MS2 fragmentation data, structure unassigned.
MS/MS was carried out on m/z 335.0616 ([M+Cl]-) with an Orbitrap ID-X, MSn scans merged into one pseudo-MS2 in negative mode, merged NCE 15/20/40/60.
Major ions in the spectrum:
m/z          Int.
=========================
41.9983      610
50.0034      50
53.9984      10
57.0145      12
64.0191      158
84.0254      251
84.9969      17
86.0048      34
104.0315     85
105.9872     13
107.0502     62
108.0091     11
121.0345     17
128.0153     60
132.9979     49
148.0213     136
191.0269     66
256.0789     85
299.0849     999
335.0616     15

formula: C13H14F2N2O4
smiles: OC1(C(F)(F)C(N)=O)CN(C(=O)OCc2ccccc2)C1
